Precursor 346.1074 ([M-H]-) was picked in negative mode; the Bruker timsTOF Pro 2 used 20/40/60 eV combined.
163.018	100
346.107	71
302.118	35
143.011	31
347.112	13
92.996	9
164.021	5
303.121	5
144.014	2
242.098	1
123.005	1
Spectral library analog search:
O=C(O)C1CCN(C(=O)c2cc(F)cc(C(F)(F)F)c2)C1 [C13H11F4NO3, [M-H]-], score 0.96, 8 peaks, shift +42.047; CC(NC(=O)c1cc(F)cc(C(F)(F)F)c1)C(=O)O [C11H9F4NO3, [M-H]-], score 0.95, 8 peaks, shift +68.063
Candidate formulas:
C16H17F4NO3 (+0.6 ppm), C16H20F3NO2S (-5.8 ppm), C22H13N5 (-7.0 ppm); 74 CHNOPSFCl formulas within 10 ppm
Formula:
C16H17F4NO3
Label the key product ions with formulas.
302.118 C15H16F4NO-, 163.018 C7H3F4-, 143.011 C7H2F3-
Q: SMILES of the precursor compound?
O=C(O)CC1CCCN(C(=O)c2cc(F)cc(C(F)(F)F)c2)CC1
